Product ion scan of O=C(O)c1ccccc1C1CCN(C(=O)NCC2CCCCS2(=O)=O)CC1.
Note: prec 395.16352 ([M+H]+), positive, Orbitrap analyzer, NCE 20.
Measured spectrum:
(232.09676,100%) C13H14NO3+
(188.10690,70%) C12H14NO+
(395.16305,40%) C19H27N2O5S+
(206.11752,38%) C12H16NO2+
(171.08032,9%) C12H11O+
(164.07382,9%) C6H14NO2S+
(214.08617,6%) C13H12NO2+
(189.09084,4%) C12H13O2+
(159.08031,4%) C11H11O+
(250.10718,2%)
